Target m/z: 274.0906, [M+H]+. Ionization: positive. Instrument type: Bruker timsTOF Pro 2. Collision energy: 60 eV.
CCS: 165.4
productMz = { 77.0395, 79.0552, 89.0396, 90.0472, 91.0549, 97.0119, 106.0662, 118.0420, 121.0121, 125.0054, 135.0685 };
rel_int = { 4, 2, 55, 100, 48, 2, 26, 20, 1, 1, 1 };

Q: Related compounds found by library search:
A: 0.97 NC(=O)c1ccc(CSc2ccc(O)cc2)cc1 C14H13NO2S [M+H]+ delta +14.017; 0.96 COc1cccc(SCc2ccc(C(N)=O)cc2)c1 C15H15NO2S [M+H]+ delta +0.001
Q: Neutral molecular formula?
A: C15H15NO2S
Q: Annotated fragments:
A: 118.0420 C8H6O+; 106.0662 C7H8N+; 91.0549 C7H7+; 90.0472 C7H6+; 89.0396 C7H5+; 77.0395 C6H5+
Q: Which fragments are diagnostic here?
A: 91.0549 = benzyl/tropylium; 77.0395 = phenyl
Q: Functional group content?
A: amide, methoxy, thioether, benzene ring
Q: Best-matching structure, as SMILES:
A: COc1ccc(SCc2ccc(C(N)=O)cc2)cc1
Q: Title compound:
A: 4-{[(4-methoxyphenyl)sulfanyl]methyl}benzamide
